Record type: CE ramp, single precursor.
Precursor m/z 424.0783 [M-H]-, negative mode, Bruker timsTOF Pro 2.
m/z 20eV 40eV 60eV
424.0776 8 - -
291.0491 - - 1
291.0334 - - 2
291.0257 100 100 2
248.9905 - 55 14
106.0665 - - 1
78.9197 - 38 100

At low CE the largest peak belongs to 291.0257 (C12H12BrN4-); by high CE, 78.9197 (Br-) is largest.
Q: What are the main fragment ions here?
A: 291.0257 C12H12BrN4-, 78.9197 Br-
Q: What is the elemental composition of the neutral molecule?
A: C20H20BrN5O
Q: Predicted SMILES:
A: Cc1ccccc1NC(=O)N1CCn2c(Cc3cccc(Br)c3)nnc2C1
Q: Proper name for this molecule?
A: 3-[(3-bromophenyl)methyl]-N-(2-methylphenyl)-5H,6H,7H,8H-[1,2,4]triazolo[4,3-a]pyrazine-7-carboxamide
